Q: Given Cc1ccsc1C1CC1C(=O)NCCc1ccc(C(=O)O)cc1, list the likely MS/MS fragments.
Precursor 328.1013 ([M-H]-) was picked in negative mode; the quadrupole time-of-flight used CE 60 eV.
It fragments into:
[82.9959,0.21],
[91.0556,0.53],
[94.0282,0.13],
[96.0025,0.12],
[97.0125,0.32],
[109.0120,0.26],
[116.0490,0.08],
[116.0548,0.20],
[122.0187,0.91],
[131.0375,0.12],
[135.0268,1.00],
[137.0425,0.52]
CCS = 184.8
